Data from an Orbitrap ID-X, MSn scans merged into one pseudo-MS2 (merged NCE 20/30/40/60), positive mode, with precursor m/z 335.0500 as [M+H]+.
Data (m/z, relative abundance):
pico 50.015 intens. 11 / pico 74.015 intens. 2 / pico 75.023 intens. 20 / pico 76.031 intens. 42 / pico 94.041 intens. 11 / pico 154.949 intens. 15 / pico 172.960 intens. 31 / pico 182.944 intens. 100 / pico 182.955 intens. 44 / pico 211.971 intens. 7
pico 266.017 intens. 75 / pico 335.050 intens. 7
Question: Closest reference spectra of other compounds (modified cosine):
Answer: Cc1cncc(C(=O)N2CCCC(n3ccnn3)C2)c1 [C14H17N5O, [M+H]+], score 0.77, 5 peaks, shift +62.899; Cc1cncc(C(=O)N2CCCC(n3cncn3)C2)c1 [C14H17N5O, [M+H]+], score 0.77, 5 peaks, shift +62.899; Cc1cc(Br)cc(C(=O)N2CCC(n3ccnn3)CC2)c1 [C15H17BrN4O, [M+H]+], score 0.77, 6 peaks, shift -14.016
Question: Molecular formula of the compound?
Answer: C14H15BrN4O
Question: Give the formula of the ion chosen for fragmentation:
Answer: C14H16BrN4O+
Question: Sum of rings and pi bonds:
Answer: 9
Question: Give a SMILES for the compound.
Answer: c1cn(C2CCN(C(=O)c3cccc(Br)c3)CC2)nn1
